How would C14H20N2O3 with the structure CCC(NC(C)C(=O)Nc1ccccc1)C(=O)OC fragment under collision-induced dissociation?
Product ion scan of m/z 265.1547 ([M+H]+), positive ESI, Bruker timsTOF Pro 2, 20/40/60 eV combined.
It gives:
m/z 84.082 = 63.2 "C5H10N+" / 116.108 = 3.6 "C6H14NO+" / 134.097 = 2.2 / 144.102 = 100.0 "C7H14NO2+" / 205.134 = 10.0 "C12H17N2O+"
Ion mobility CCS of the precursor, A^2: 166.3
